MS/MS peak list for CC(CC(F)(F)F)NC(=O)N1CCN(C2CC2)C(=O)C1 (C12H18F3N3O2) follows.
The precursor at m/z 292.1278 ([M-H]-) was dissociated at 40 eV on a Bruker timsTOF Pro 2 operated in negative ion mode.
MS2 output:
WEAK (<5%): 97.042 108.045 208.109 209.055
MEDIUM (5-30%): 70.030 94.030 137.071 208.046
STRONG (>30%): 82.030 139.087
